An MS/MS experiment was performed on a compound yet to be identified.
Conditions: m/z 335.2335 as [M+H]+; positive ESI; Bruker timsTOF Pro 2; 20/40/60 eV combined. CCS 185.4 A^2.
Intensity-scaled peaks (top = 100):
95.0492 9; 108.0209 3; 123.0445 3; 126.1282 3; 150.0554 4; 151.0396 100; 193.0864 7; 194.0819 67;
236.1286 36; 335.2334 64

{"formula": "C19H30N2O3", "smiles": "COc1ccc(C(=O)NCCN2CCCCC2C)c(OC(C)C)c1"}
